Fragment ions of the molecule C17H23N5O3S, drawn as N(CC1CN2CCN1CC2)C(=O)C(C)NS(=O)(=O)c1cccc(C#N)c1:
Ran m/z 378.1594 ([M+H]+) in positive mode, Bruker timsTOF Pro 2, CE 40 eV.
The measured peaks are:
{"peaks": [[82.065, 5, "C5H8N+"], [83.061, 6, "C4H7N2+"], [96.082, 7, "C6H10N+"], [99.092, 9, "C5H11N2+"], [110.084, 5, "C6H10N2+"], [125.108, 100, "C7H13N2+"], [209.039, 6], [378.159, 18, "C17H24N5O3S+"]]}
Collision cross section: 189.9
